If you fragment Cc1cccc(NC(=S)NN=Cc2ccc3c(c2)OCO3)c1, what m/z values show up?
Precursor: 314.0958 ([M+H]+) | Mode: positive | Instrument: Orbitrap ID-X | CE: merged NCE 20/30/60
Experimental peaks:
65.038[0.267] = C5H5+
93.057[0.136] = C6H7N+
108.081[0.765] = C7H10N+
121.028[0.167] = C7H5O2+
139.039[0.084]
148.039[0.753] = C8H6NO2+
149.034[0.190] = C7H5N2O2+
149.047[0.435] = C8H7NO2+
150.055[0.379] = C8H8NO2+
165.066[0.085] = C8H9N2O2+
207.022[1.000] = C9H7N2O2S+
314.096[0.430] = C16H16N3O2S+
